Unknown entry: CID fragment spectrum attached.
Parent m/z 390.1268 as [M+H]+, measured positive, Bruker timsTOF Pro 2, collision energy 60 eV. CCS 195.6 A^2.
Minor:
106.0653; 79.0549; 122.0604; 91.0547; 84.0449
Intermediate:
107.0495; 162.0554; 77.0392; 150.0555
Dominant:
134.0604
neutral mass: 389.1187
formula: C19H17F2N3O4
rdbe: 12
groups: amide, lactam, benzene ring, aryl fluoride
smiles: O=C(CCN1C(=O)COc2ccccc21)NCC(=O)Nc1ccc(F)c(F)c1
